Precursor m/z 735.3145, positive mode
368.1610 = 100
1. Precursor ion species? [2M+H]+
2. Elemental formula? C20H21N3O4
3. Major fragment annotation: 368.1610 C20H22N3O4+
4. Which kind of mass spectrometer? Bruker timsTOF Pro 2
5. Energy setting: 20 eV
6. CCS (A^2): 247.0
